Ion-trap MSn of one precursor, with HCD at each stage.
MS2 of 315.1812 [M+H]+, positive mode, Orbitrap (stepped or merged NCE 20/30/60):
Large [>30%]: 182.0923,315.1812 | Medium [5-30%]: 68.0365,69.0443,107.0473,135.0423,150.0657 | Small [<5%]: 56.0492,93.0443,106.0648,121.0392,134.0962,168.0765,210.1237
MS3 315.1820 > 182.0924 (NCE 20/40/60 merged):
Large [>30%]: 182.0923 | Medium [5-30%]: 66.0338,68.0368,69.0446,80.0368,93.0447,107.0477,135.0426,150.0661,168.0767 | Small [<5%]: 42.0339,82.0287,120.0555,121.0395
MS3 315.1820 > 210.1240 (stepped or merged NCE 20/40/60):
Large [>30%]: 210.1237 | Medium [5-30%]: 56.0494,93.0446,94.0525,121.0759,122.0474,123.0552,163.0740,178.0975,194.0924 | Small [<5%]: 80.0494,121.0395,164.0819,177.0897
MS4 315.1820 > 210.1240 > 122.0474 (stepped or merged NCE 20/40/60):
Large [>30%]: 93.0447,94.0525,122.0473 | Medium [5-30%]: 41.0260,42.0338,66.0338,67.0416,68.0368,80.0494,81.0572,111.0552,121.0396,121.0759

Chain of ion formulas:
C17H23N4O2+ -(C9H11N)-> C8H12N3O2+
C17H23N4O2+ -(C7H7N)-> C10H16N3O2+ -(C4H10NO)-> C6H6N2O+
{"formula": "C17H22N4O2", "smiles": "COCc1nc(OC)cc(N2CC(C)(C)C2c2cccnc2)n1"}
